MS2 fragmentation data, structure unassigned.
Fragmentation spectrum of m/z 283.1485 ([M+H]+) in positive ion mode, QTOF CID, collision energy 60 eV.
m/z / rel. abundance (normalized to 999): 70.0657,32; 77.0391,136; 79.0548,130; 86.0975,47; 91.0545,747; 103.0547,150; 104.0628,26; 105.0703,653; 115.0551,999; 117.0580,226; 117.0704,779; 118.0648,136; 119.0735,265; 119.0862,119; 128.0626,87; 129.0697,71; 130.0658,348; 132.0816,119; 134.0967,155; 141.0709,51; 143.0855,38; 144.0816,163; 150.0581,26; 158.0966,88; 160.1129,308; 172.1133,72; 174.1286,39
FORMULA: C14H22N2O2S
GROUPS: tertiary amine; sulfonamide; benzene ring
SMILES: CCS(=O)(=O)NCC(C)N1CCc2ccccc2C1
